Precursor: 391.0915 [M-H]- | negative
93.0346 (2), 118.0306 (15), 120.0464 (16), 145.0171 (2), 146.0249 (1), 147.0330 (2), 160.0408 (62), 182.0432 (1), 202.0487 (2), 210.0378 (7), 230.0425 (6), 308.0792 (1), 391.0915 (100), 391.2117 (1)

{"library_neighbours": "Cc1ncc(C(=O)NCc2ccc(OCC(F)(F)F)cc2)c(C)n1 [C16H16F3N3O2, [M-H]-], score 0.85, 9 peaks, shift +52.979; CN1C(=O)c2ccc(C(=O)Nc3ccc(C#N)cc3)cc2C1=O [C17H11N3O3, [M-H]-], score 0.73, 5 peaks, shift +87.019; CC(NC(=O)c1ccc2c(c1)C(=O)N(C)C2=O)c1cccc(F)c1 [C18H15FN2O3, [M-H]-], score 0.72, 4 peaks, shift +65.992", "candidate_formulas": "C19H15F3N2O4 (+1.0 ppm), C12H23F2N2O6PS (+1.3 ppm), C12H12F4N8O3 (+4.9 ppm), C18H23Cl2FO4 (+7.7 ppm); 187 CHNOPSFCl formulas within 10 ppm", "formula": "C19H15F3N2O4", "precursor_ion": "C19H14F3N2O4-", "fragments": "160.0408 C9H6NO2-", "groups": "amide, imide, benzene ring, trifluoromethyl", "smiles": "C(=O)(NCc1ccc(OCC(F)(F)F)cc1)c1ccc2c(c1)C(=O)N(C)C2=O", "name": "2-methyl-1,3-dioxo-N-{[4-(2,2,2-trifluoroethoxy)phenyl]methyl}-2,3-dihydro-1H-isoindole-5-carboxamide", "instrument": "Bruker timsTOF Pro 2", "collision_energy": "20/40/60 eV combined", "ccs": "197.9"}
